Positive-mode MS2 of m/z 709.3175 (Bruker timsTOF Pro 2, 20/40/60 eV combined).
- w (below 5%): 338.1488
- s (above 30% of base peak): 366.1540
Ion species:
[2M+Na]+
Proposed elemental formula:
C17H21N5O3
Proposed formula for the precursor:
C34H42N10NaO6+
Q: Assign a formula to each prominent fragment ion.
366.1540 C17H21N5NaO3+
